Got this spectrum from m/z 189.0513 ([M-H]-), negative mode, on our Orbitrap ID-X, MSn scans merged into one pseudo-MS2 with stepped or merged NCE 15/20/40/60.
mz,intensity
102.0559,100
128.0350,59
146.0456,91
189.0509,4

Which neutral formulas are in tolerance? C9H15ClS (+1.5 ppm), C6H10N2O5 (-2.1 ppm), C12H8F2 (-4.4 ppm). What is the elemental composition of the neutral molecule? C6H10N2O5. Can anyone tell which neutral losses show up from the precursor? CHNO (isocyanic acid) to 146.0456. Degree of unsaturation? 3. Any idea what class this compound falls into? Amino acids, peptides, and analogues. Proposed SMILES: NC(=O)NC(CCC(=O)O)C(=O)O. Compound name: Carglumic acid. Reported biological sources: Homo sapiens, Caenorhabditis elegans.
